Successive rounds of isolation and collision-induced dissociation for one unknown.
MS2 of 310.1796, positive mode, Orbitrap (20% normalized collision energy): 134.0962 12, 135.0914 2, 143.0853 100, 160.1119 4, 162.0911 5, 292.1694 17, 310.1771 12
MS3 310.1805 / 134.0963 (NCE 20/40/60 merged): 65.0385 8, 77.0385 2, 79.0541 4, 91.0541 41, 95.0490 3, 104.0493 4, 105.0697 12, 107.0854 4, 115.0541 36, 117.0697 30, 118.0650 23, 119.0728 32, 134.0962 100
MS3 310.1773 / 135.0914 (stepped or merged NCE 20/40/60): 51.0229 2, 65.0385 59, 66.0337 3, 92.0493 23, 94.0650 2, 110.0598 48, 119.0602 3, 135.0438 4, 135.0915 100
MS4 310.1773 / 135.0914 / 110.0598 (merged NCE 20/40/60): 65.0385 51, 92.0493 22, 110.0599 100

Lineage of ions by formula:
C20H24NO2+, minus C11H12O2 gives C9H12N+
1. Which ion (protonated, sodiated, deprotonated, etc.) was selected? [M+H]+
2. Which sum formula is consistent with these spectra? C20H23NO2
3. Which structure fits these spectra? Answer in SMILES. C1CC(O)(CNC(=O)Cc2cccc(C)c2)Cc2ccccc21
